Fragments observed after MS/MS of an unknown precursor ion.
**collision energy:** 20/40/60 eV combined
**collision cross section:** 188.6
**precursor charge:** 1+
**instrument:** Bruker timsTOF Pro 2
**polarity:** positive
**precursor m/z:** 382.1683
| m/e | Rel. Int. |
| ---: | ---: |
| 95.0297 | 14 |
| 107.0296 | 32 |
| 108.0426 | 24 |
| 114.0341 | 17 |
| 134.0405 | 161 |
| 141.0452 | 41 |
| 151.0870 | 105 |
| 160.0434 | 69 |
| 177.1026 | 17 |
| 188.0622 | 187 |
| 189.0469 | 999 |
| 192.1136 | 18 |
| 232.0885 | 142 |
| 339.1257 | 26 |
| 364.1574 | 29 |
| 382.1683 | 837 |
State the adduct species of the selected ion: [M+H]+. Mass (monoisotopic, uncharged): 381.1601. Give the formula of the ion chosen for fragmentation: C20H21FN5O2+. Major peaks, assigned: 232.0885 C12H11FN3O+, 189.0469 C10H6FN2O+, 188.0622 C10H7FN3+, 160.0434 C9H5FN2+, 151.0870 C8H11N2O+. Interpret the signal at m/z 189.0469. C10H6FN2O+. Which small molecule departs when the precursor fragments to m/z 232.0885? C8H10N2O. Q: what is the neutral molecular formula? C20H20FN5O2. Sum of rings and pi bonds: 13. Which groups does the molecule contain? amide; methoxy; aniline nitrogen; benzene ring; pyridine; piperazine; pyrazole. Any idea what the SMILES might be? COc1ccnc(N2CCN(C(=O)c3ccn(-c4cccc(F)c4)n3)CC2)c1.
